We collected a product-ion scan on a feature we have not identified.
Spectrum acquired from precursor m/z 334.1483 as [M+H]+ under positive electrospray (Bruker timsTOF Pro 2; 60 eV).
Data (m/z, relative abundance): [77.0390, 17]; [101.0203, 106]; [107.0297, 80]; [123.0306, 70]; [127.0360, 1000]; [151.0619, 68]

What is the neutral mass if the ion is [M+H]+? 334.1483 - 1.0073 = 333.1410 Da.
Taking C16H17F2N5O from the 44 candidates at 10 ppm (+2.7 ppm error, RDBE 10).
Annotated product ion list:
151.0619 C6H7N4O+, loss of C10H11F2N
127.0360 C7H5F2+, loss of C9H13N5O
123.0306 C4H3N4O+, loss of C12H15F2N
Fragment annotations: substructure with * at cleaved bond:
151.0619 *C(=O)c1nc2n(n1)CCCN2
127.0360 *Cc1ccc(F)cc1F
Pretty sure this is O=C(c1nc2n(n1)CCCN2)N(Cc1ccc(F)cc1F)C1CC1 - formula checks out as C16H17F2N5O.
